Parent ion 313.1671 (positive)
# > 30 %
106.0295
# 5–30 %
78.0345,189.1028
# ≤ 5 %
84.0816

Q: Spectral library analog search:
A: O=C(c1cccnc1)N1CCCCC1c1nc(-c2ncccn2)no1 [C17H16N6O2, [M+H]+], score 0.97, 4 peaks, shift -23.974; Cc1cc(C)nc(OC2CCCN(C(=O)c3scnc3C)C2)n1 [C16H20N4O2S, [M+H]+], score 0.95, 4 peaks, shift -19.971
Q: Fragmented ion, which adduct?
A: [M+H]+
Q: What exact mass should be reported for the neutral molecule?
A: 312.1586
Q: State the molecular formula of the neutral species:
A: C17H20N4O2
Q: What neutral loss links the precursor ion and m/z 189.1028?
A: C6H8N2O
Q: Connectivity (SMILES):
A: O=C(c1cccnc1)N1CCCCC1c1nnc(C2CCC2)o1
Q: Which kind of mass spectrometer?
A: Bruker timsTOF Pro 2
Q: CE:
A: 40 eV
Q: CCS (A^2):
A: 184.6
